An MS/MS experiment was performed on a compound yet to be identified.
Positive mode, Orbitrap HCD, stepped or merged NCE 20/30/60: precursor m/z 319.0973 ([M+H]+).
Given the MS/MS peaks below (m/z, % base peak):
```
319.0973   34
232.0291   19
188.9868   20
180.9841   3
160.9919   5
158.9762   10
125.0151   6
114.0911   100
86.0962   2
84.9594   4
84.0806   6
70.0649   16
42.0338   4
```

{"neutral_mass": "318.0902", "precursor_ion": "C14H21Cl2N2O2+", "fragments": "232.0291 C10H12Cl2NO+; 188.9868 C8H7Cl2O+; 114.0911 C6H12NO+", "neutral_losses": "C4H9NO (morpholine) to 232.0291", "diagnostic_ions": "125.0151 = chlorobenzyl", "formula": "C14H20Cl2N2O2", "rdbe": "5", "groups": "methoxy, secondary amine, tertiary amine, benzene ring, morpholine, aryl chloride", "name": "N-(3,5-dichloro-2-methoxybenzyl)-2-(morpholin-4-yl)ethanamine", "smiles": "COc1c(Cl)cc(Cl)cc1CNCCN1CCOCC1"}
